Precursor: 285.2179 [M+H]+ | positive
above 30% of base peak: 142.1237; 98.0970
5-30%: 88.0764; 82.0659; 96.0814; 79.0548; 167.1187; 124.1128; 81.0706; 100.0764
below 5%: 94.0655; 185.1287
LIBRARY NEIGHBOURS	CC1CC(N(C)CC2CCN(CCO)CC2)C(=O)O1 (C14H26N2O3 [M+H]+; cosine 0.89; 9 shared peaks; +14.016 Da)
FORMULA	C15H28N2O3
FRAGMENTS	167.1187 C9H15N2O+, 142.1237 C8H16NO+, 124.1128 C8H14N+, 98.0970 C6H12N+, 96.0814 C6H10N+, 88.0764 C4H10NO+, 82.0659 C5H8N+, 79.0548 C6H7+
SMILES	COC1(CC(=O)NCC2CCN(CCO)CC2)CCC1
INSTRUMENT	Bruker timsTOF Pro 2
COLLISION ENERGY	60 eV
CCS	167.8
